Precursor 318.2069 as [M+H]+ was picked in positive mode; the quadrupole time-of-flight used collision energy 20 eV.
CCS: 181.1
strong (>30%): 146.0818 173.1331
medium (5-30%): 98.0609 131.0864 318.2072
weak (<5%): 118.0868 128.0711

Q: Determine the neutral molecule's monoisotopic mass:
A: 317.1991
Q: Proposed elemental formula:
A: C19H27NO3
Q: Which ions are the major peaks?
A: 173.1331 C13H17+, 146.0818 C6H12NO3+, 131.0864 C10H11+, 128.0711 C6H10NO2+, 98.0609 C5H8NO+
Q: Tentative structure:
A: CC(C)c1ccc2c(c1)C(NC(=O)C1(O)CCOCC1)CCC2
